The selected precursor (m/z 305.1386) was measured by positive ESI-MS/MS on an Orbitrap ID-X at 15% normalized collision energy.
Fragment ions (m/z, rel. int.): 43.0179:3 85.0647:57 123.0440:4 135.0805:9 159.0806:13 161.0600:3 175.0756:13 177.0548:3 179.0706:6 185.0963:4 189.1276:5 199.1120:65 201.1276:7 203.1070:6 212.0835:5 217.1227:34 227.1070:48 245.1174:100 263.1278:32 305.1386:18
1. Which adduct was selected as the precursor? [M+H]+
2. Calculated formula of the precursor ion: C17H21O5+
3. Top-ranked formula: C17H20O5
4. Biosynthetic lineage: Terpenoids; Sesquiterpenoids
5. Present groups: ester; ketone; furan; epoxide
6. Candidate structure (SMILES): CC(=O)OC1c2c(C)coc2C(=O)C23OC2CCC(C)C13C
7. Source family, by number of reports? Asteraceae
